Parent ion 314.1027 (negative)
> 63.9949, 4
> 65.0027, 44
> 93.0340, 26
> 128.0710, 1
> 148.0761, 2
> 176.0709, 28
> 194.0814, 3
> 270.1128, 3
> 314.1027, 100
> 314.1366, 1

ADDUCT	[M-H]-
FORMULA	C17H17NO5
FRAGMENTS	176.0709 C10H10NO2-; 93.0340 C6H5O-; 65.0027 C4HO-
SMILES	O=C(O)C1CCN(C(=O)c2ccc(Oc3ccccc3)o2)CC1
INSTRUMENT	Orbitrap ID-X
COLLISION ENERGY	NCE 20/45/60 merged
